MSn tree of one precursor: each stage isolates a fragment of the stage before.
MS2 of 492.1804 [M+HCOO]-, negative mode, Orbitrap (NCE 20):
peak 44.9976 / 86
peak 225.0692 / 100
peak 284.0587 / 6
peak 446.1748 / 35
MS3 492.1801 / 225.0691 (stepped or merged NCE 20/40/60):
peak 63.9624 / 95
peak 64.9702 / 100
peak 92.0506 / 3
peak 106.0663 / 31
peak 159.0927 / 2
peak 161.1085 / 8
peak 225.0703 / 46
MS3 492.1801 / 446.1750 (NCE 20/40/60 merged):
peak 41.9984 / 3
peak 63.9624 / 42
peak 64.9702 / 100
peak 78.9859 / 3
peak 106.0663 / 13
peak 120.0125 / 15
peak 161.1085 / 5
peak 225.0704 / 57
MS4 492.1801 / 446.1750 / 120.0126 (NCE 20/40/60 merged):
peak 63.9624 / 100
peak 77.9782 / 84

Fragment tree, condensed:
C23H30N3O7S-, minus C13H17NO5 gives C10H13N2O2S-
C23H30N3O7S-, minus CH2O2 gives C22H28N3O5S-, minus C19H22N2O3 gives C3H6NO2S-
Assigned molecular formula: C22H29N3O5S. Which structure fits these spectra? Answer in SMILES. COc1ccc(CC(=O)NCCS(=O)(=O)N2CCN(c3ccccc3)CC2)cc1OC.
